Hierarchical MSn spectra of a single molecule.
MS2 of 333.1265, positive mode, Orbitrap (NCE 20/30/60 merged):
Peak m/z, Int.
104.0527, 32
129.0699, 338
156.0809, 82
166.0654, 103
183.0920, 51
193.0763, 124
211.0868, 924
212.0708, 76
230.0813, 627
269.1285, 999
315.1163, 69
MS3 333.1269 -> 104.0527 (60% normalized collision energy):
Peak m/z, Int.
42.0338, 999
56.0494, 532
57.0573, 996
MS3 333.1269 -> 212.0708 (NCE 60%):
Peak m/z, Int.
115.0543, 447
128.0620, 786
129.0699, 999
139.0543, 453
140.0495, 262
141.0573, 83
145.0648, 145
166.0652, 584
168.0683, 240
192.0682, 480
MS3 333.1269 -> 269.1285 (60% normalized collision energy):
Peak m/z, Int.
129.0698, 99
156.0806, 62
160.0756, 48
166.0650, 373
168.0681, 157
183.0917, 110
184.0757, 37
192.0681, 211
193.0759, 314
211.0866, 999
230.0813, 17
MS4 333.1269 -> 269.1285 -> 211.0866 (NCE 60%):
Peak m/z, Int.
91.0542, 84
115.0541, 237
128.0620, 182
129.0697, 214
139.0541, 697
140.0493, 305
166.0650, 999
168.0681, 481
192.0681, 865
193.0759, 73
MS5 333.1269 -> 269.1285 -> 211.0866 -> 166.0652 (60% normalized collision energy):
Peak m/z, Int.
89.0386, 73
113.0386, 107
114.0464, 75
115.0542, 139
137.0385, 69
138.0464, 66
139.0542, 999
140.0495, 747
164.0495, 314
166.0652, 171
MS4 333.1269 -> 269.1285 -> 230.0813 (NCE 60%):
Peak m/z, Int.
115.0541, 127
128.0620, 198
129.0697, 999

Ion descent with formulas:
C17H21N2O3S+ -(C13H11NO3)-> C4H10NS+
C17H21N2O3S+ -(C4H11NOS)-> C13H10NO2+
C17H21N2O3S+ -(CH4OS)-> C16H17N2O2+ -(C3H6O)-> C13H11N2O+ -(CH3NO)-> C12H8N+
Ion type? [M+H]+. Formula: C17H20N2O3S. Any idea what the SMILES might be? Cc1[nH]c(=O)c(C(=O)NC(C)C[S+](C)[O-])cc1-c1ccccc1.
